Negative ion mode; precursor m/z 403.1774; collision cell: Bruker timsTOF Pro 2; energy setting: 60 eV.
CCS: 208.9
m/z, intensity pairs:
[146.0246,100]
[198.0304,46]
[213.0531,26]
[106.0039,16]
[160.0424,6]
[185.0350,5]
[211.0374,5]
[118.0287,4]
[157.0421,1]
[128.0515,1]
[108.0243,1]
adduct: [M-H]-
formula: C23H24N4O3
smiles: c1cc(-c2nc(C#N)c(NCC(c3ccccc3)N3CCOCC3)o2)ccc1OC
